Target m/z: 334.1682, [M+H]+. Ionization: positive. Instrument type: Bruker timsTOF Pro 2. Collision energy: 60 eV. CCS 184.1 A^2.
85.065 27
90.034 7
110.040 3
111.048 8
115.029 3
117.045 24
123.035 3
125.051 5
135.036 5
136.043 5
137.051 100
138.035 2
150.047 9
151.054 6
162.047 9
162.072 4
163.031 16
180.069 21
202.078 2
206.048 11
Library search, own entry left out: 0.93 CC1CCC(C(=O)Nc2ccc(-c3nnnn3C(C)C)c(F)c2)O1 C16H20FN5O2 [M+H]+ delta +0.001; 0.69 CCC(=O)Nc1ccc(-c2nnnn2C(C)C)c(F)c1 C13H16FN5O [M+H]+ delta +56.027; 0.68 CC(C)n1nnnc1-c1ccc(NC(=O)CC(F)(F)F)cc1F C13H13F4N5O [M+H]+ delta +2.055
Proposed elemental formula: C16H20FN5O2
Assigned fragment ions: 206.048 C8H5FN5O+; 180.069 C7H7FN5+; 85.065 C5H9O+
Going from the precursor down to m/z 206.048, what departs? C8H16O
Give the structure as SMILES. CC1CCOC1C(=O)Nc1ccc(-c2nnnn2C(C)C)c(F)c1
